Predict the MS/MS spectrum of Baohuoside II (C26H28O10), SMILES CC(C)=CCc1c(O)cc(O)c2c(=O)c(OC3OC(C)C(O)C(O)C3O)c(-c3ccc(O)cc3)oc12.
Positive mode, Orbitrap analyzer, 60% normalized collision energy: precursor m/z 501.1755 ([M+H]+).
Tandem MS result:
large: 299.0555
medium: 71.0490,85.0283
small: 57.0334,121.0283,229.0500,355.1180
